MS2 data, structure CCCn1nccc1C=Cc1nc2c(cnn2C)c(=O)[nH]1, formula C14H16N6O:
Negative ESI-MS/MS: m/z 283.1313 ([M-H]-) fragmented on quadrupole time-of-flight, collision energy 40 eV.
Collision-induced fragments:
# Big peaks, > 30 %
118.041, 198.055, 241.085 [C11H9N6O-], 253.085 [C12H9N6O-], 283.131 [C14H15N6O-]
# Mid-size peaks, 5–30 %
90.035 [C6H4N-], 120.045, 133.077 [C8H9N2-], 148.039 [C6H4N4O-], 162.054 [C7H6N4O-], 163.063 [C7H7N4O-], 173.048 [C8H5N4O-], 187.062, 203.094, 211.063, 214.073, 215.094, 226.073 [C11H8N5O-], 239.069 [C11H7N6O-], 267.101 [C13H11N6O-]
Collision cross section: 175.1
